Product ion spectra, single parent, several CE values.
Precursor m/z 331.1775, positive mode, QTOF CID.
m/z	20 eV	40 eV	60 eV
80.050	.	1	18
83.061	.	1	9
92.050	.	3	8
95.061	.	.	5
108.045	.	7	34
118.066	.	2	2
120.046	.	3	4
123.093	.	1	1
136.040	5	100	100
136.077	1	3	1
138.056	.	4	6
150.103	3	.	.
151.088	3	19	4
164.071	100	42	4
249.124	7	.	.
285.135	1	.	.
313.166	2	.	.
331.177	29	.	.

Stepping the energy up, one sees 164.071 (C9H10NO2+) lose its lead to 136.040 (C7H6NO2+).
Anyone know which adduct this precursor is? [M+H]+. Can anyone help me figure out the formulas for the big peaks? 164.071 C9H10NO2+; 151.088 C8H11N2O+; 136.040 C7H6NO2+; 108.045 C6H6NO+; 80.050 C5H6N+. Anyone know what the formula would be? C17H22N4O3. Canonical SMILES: CCOc1nc(C)ccc1C(=O)NC1CCOC1c1ccnn1C.
